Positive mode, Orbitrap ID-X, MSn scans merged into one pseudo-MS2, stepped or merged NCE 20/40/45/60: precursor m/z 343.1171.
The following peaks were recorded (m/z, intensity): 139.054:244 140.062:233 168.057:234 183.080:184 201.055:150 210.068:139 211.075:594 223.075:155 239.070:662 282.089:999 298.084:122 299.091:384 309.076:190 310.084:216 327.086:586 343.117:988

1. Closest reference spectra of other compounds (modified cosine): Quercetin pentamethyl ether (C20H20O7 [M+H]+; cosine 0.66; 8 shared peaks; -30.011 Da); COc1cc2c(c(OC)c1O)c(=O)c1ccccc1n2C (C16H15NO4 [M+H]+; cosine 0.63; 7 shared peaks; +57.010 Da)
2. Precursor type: [M+H]+
3. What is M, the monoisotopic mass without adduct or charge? 342.1103
4. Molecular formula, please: C19H18O6
5. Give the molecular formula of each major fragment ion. 327.086 C18H15O6+; 310.084 C18H14O5+; 309.076 C18H13O5+; 299.091 C17H15O5+; 298.084 C17H14O5+; 282.089 C17H14O4+
6. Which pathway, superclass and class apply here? Shikimates and Phenylpropanoids > Flavonoids
7. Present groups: methoxy; benzene ring
8. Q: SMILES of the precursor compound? COc1ccc(-c2oc3cc(OC)cc(OC)c3c(=O)c2OC)cc1
9. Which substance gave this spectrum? Tetramethylkaempferol
10. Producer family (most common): Zingiberaceae
